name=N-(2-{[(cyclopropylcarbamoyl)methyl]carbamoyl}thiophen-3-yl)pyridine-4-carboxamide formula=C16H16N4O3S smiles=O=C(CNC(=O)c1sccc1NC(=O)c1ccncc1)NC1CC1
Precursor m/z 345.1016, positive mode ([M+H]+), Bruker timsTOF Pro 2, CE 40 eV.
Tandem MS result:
strong (>30%): 231.0234 [C11H7N2O2S+]
medium (5-30%): 106.0292 [C6H4NO+] 203.0281 [C10H7N2OS+]
weak (<5%): 78.0343 [C5H4N+] 187.0330 [C10H7N2S+]
Collision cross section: 192.3
